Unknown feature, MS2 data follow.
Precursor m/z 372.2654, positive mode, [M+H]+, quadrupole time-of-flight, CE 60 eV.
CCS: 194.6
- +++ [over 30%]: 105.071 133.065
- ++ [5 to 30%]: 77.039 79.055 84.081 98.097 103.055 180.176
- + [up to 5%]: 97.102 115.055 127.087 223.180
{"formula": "C22H33N3O2", "smiles": "O=C(NC1CCN(CC2CCCCC2)CC1)NC1CCOc2ccccc21", "name": "3-[1-(cyclohexylmethyl)piperidin-4-yl]-1-(3,4-dihydro-2H-1-benzopyran-4-yl)urea"}
